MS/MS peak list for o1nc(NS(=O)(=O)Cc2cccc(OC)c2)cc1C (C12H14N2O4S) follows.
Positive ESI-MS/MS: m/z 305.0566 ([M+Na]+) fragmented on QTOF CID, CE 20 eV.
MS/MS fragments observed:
low (≤ 5 %): m/z 123.0690
mid (5–30 %): m/z 114.0919
high (> 30 %): m/z 121.0659,241.0937,305.0567
